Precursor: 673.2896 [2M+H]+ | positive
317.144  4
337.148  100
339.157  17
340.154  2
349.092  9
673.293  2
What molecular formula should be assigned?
C16H18F2N4O2
MS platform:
Bruker timsTOF Pro 2
Which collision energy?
20 eV
Collision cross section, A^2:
242.8
